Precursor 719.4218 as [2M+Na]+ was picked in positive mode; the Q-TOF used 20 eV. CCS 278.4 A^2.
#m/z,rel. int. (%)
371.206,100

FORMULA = C18H28N4O3
